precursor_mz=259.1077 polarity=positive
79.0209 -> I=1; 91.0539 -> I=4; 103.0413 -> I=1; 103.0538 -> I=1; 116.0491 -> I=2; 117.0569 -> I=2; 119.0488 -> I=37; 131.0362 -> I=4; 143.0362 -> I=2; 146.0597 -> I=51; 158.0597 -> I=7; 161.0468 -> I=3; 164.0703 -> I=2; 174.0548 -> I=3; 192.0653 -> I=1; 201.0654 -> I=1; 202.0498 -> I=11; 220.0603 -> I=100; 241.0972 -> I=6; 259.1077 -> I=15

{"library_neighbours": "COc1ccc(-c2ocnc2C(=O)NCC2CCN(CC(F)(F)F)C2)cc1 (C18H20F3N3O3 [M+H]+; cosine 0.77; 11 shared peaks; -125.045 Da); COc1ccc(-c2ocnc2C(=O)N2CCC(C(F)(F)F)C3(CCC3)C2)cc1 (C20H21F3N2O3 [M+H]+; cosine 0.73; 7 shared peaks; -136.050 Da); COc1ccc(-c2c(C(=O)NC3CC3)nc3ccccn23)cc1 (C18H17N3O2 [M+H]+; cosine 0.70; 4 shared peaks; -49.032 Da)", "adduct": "[M+H]+", "neutral_mass": "258.1004", "candidate_formulas": "C14H14N2O3 (-0.1 ppm), C10H18F3O2P (+3.0 ppm), C7H20ClN4O2P (-3.2 ppm), C8H20Cl2N4O (-3.8 ppm); 13 CHNOPSFCl formulas within 5 ppm", "formula": "C14H14N2O3", "precursor_ion": "C14H15N2O3+", "smiles": "COc1ccc2[nH]c(=O)c(C(=O)NC3CC3)cc2c1", "instrument": "Orbitrap ID-X", "collision_energy": "merged NCE 15/20/60"}
